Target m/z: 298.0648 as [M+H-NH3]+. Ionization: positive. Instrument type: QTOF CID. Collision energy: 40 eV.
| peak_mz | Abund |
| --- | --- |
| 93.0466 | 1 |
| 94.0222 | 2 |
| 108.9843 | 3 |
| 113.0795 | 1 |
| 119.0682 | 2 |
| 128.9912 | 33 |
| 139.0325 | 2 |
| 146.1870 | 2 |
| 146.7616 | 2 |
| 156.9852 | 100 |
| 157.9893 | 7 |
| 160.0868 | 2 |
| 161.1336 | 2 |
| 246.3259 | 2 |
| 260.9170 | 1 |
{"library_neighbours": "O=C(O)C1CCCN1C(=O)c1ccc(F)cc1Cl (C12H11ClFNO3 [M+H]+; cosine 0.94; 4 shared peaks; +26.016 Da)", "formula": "C14H16ClFN2O3", "fragments": "156.9852 C7H3ClFO+, 128.9912 C6H3ClF+, 108.9843 C6H2Cl+", "smiles": "C1(COC)(C(N)=O)CCCN1C(=O)c1ccc(Cl)c(F)c1", "name": "1-(4-chloro-3-fluorobenzoyl)-2-(methoxymethyl)pyrrolidine-2-carboxamide"}
